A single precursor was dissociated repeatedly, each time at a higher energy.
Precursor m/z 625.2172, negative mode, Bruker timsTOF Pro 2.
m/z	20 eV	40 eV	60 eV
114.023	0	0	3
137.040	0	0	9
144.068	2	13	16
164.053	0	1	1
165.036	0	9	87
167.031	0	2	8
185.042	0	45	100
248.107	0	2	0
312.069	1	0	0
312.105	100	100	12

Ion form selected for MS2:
[2M-H]-
Write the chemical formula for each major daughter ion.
312.105 C15H16F2NO4-, 144.068 C6H10NO3-
Formula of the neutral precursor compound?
C15H17F2NO4
Identify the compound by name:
2-{4-[3-(2,5-difluorophenyl)propanoyl]morpholin-2-yl}acetic acid
What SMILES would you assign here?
O=C(O)CC1CN(C(=O)CCc2cc(F)ccc2F)CCO1
